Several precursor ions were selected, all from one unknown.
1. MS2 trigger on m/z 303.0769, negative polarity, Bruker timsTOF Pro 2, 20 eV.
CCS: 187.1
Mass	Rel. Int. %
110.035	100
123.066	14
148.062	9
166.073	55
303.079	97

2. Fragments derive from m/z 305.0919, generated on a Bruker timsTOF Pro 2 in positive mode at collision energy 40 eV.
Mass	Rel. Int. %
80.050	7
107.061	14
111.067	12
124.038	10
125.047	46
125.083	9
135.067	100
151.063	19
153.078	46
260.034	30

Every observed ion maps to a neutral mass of 304.0842 from 303.0769 as [M-H]-; 304.0846 from 305.0919 as [M+H]+.
- Give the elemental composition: C13H13ClN6O
- Top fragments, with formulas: from the [M-H]- precursor, 148.062 C6H6N5-, 123.066 C5H7N4-
- Top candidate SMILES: CCNc1n[nH]c(N)c1-c1nc(-c2ccc(Cl)cc2)no1
